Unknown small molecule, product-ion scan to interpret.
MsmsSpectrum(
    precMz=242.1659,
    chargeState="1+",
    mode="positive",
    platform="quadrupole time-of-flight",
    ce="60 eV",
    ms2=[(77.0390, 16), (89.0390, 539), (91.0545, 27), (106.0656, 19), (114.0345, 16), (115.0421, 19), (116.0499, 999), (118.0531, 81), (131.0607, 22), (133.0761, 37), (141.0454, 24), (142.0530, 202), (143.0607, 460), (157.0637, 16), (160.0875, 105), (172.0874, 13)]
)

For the [M+H]+ case the neutral comes to 242.1659 - 1.0073 = 241.1586 Da.
Only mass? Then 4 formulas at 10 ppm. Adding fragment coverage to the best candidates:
C12H20FN3O -1.7 ppm, 2%
C15H19N3 +3.0 ppm, 100%
C14H24ClN -4.6 ppm, 0%
C9H21F2N3O2 -6.5 ppm, 0%
Assigned: C15H19N3; ppm error +3.0; rings + double bonds 8.
Assign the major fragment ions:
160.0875 C9H10N3+, loss of C6H10
143.0607 C9H7N2+, loss of C6H13N
142.0530 C9H6N2+, loss of C6H14N
Each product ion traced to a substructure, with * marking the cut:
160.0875 *Nc1ncnc2c(C)cccc12
143.0607 *c1ncnc2c(C)cccc12
142.0530 *c1ncnc2c(C)cccc12
We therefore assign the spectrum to Cc1cccc2c(NC(C)(C)C3CC3)ncnc12, a compound of formula C15H19N3.
